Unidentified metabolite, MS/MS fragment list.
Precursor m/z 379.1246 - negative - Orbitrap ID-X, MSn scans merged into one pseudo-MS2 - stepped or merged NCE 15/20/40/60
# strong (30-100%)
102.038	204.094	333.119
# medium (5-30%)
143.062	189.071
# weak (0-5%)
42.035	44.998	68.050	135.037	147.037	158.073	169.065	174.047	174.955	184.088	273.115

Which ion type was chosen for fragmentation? [M+HCOO]-. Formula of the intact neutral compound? C16H19FN4OS. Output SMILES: Cc1cc(C)n(-c2ccc(NC(=O)N3CCSCC3)cc2F)n1.
